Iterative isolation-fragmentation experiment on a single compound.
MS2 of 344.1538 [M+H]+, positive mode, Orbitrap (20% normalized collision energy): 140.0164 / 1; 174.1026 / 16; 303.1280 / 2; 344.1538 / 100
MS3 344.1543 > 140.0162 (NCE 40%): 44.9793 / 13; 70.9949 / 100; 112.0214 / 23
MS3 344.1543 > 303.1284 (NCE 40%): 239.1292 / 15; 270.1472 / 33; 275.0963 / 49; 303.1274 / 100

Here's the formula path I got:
C17H22N5OS+ -(C11H16N4)-> C6H6NOS+
C17H22N5OS+ -(C2H3N)-> C15H19N4OS+
1. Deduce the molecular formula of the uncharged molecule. C17H21N5OS
2. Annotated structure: Cc1nc(C)c(C(=O)N(C)C2CN(c3cc4c(nn3)CCC4)C2)s1
